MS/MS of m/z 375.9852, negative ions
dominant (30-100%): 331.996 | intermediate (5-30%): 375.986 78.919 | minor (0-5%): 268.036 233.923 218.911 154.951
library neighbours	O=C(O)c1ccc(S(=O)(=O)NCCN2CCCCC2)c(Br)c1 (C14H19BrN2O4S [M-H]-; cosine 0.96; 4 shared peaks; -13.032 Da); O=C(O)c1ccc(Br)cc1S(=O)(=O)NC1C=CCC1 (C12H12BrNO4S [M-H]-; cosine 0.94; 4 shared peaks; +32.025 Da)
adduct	[M-H]-
formula	C13H16BrNO5S
fragments	331.996 C12H15BrNO3S-, 218.911 C6H4BrO2S-, 78.919 Br-
diagnostic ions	78.919 = bromide
smiles	O=C(O)c1ccc(S(=O)(=O)NCC2CCCOC2)c(Br)c1
instrument	Bruker timsTOF Pro 2
collision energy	20/40/60 eV combined
ccs	179.6
